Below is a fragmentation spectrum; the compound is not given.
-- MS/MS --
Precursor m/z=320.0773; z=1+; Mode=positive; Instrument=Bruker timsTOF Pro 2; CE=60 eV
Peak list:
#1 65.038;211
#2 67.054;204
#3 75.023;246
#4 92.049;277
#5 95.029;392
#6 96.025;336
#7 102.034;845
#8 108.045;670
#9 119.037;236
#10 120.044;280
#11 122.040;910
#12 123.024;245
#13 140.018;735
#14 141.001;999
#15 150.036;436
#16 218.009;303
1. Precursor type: [M+H]+
2. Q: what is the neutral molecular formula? C13H15F2NO4S
3. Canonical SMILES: O=C(Nc1ccc(S(=O)(=O)CC2CCCO2)cc1)C(F)F
